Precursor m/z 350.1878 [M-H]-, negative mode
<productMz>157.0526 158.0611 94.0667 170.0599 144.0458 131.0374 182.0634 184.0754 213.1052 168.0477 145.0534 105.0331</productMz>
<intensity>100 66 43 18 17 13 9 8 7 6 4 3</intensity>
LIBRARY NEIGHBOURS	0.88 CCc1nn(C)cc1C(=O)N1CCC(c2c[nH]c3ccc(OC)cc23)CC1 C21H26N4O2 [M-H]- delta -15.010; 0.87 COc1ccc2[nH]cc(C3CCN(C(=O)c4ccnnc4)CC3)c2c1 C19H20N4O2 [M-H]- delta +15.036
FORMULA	C21H25N3O2
SMILES	COc1ccc2[nH]cc(C3CCN(C(=O)c4c(C)ccn4C)CC3)c2c1
NAME	3-[1-(1,3-dimethyl-1H-pyrrole-2-carbonyl)piperidin-4-yl]-5-methoxy-1H-indole
INSTRUMENT	Bruker timsTOF Pro 2
COLLISION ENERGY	60 eV
CCS	195.2
